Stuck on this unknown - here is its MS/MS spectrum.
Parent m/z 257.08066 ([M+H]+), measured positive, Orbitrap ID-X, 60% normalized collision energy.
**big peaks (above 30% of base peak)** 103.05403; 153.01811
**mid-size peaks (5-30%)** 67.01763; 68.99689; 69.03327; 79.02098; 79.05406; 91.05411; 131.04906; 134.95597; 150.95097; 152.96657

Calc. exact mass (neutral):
256.0736
Molecular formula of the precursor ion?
C15H13O4+
Which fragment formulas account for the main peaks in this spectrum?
153.01811 C7H5O4+; 131.04906 C9H7O+; 103.05403 C8H7+; 91.05411 C7H7+; 79.05406 C6H7+
Interpret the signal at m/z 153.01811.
C7H5O4+
Seeing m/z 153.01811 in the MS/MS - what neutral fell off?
C8H8
What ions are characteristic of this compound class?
91.05411 = benzyl/tropylium
Neutral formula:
C15H12O4
Total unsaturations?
10
Any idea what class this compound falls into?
Linear 1,3-diarylpropanoids
From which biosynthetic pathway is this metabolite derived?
Shikimates and Phenylpropanoids; Flavonoids
Functional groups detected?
ketone; phenol; benzene ring
Putative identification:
Pinocembrin chalcone
Connectivity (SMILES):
O=C(C=Cc1ccccc1)c1c(O)cc(O)cc1O
Source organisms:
Populus szechuanica, Populus laurifolia and 21 more
